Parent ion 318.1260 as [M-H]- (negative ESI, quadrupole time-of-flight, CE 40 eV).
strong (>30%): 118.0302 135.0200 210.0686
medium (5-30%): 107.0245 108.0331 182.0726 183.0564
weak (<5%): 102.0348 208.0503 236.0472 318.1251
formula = C19H17N3O2
smiles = N#Cc1ccccc1Oc1ccc(NC(=O)C2CC=CCC2)cn1
name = N-[6-(2-cyanophenoxy)pyridin-3-yl]cyclohex-3-ene-1-carboxamide
